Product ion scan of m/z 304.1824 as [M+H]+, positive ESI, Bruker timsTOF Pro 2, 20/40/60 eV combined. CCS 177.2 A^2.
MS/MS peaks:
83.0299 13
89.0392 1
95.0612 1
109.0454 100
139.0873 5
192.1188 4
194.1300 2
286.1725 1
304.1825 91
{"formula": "C17H22FN3O", "groups": "alcohol, tertiary amine, benzene ring, piperidine, pyrazole, aryl fluoride", "name": "2-(5-{1-[(3-fluorophenyl)methyl]piperidin-4-yl}-1H-pyrazol-1-yl)ethan-1-ol", "smiles": "OCCn1nccc1C1CCN(Cc2cccc(F)c2)CC1"}
